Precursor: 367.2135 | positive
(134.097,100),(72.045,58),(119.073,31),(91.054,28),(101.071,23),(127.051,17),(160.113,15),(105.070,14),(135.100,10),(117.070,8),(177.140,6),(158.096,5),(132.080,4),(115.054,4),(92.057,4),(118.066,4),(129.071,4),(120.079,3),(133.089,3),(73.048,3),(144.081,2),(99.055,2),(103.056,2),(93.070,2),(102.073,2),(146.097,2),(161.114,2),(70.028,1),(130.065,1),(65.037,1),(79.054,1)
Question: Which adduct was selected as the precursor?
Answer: [M+H]+
Question: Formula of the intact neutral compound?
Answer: C21H26N4O2
Question: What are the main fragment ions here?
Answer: 160.113 C11H14N+; 134.097 C9H12N+; 127.051 C5H7N2O2+; 119.073 C8H9N+; 105.070 C8H9+; 101.071 C4H9N2O+; 91.054 C7H7+; 72.045 C3H6NO+
Question: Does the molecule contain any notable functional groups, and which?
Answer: amide, tertiary amine, urea, benzene ring, piperazine
Question: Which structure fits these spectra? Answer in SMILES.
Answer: CN1CCN(C(=O)CNC(=O)NCc2ccccc2)C(c2ccccc2)C1
Question: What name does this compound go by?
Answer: 1-benzyl-3-[2-(4-methyl-2-phenylpiperazin-1-yl)-2-oxoethyl]urea
Question: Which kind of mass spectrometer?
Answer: Bruker timsTOF Pro 2
Question: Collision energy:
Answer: 60 eV
Question: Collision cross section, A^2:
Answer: 185.2
